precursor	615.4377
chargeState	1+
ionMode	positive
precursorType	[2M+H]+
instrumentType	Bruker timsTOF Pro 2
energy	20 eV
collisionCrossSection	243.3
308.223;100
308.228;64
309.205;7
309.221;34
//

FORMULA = C18H29NO3
